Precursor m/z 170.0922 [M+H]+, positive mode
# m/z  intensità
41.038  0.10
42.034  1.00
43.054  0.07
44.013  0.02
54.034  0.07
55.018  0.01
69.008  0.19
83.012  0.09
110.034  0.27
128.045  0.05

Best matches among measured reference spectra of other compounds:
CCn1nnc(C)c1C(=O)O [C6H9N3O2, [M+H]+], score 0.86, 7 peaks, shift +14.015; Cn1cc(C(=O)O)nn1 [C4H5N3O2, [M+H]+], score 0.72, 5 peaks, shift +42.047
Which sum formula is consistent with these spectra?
C7H11N3O2
Parent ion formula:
C7H12N3O2+
Annotated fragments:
110.034 C4H4N3O+; 43.054 C3H7+; 41.038 C3H5+
Structure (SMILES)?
Cc1c(C(=O)O)nnn1C(C)C
Annotated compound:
5-methyl-1-(propan-2-yl)-1H-1,2,3-triazole-4-carboxylic acid
Instrument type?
Orbitrap ID-X
Collision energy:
60% (normalized)
